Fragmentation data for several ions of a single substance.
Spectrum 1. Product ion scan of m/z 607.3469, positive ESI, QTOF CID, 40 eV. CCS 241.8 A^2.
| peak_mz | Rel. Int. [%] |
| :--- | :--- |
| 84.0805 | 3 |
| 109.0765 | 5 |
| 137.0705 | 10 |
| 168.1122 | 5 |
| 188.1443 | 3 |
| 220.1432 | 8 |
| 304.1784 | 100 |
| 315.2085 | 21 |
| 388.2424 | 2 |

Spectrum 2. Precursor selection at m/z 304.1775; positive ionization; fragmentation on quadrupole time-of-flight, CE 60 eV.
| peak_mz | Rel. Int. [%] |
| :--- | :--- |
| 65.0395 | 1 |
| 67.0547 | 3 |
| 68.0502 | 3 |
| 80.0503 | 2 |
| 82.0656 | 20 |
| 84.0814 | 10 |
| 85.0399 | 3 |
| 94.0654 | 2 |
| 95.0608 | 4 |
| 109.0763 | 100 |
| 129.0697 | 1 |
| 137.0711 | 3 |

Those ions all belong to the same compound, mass 303.1698 from 607.3469 as [2M+H]+, 303.1702 from 304.1775 as [M+H]+.
Formula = C15H21N5O2
Fragments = from the [M+H]+ precursor, 109.0763 C6H9N2+, 95.0608 C5H7N2+, 84.0814 C5H10N+, 82.0656 C5H8N+, 67.0547 C5H7+
Smiles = Cc1c(CC(=O)NC2CCCC2Oc2cn[nH]c2)cnn1C
